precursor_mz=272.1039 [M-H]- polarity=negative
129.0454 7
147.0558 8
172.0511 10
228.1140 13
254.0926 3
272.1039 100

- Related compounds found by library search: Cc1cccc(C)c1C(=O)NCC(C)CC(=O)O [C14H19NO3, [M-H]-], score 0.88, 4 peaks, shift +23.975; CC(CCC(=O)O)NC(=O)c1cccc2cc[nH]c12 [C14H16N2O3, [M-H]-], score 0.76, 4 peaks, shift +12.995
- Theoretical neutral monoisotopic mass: 273.1113
- Which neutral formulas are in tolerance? C14H15N3O3 (-0.6 ppm), C9H16ClN7O (+2.5 ppm), C8H16N7O2P (+3.2 ppm), C9H15F4N3O2 (+4.2 ppm); 12 CHNOPSFCl formulas within 5 ppm
- So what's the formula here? C14H15N3O3
- Annotated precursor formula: C14H14N3O3-
- What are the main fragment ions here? 228.1140 C13H14N3O-; 172.0511 C9H6N3O-; 129.0454 C8H5N2-
- Functional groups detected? carboxylic acid; amide; benzene ring
- What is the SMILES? O=C(O)CCCCNC(=O)c1ccc2nccnc2c1
- MS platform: Orbitrap ID-X
- Energy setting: 20% (normalized)
